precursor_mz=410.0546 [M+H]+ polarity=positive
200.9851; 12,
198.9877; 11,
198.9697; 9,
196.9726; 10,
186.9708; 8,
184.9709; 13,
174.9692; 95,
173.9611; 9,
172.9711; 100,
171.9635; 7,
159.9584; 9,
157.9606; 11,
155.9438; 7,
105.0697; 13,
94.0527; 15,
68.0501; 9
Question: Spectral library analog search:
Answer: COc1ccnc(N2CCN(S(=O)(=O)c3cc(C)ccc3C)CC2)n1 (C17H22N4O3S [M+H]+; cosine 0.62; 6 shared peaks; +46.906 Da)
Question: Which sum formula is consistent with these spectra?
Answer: C17H20BrN3O2S
Question: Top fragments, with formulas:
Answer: 198.9877 C7H8BrN2+; 196.9726 C7H6BrN2+; 184.9709 C6H6BrN2+; 172.9711 C5H6BrN2+; 157.9606 C5H5BrN+; 105.0697 C8H9+; 94.0527 C5H6N2+; 68.0501 C4H6N+
Question: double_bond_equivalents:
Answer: 9
Question: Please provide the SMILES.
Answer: Cc1ccc(S(=O)(=O)N2CCN(c3ccc(Br)cn3)CC2)cc1C
Question: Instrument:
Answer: Bruker timsTOF Pro 2
Question: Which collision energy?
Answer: 60 eV
Question: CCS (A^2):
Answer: 187.5
